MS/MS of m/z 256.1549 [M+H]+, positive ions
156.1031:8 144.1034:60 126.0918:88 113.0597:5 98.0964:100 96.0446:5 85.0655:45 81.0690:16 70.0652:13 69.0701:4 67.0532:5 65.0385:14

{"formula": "C13H21NO4", "fragments": "144.1034 C7H14NO2+; 126.0918 C7H12NO+; 98.0964 C6H12N+", "groups": "carboxylic acid, amide, piperidine", "smiles": "CC1CCC(C(=O)O)CN1C(=O)C1CCCOC1", "instrument": "Bruker timsTOF Pro 2", "collision_energy": "40 eV", "ccs": "155.8"}
